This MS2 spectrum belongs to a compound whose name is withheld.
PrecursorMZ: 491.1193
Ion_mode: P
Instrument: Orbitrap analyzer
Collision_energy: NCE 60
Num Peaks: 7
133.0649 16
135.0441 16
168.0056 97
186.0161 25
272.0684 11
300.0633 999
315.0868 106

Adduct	[M+H]+
Formula	C23H22O12
Np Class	Shikimates and Phenylpropanoids; Flavonoids
Smiles	O(C)c1c(OC2OC(C(=O)O)C(O)C(O)C2O)cc2oc(-c3ccc(OC)cc3)cc(=O)c2c1O
Name	Comanthoside B
Reported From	Comanthosphace japonica
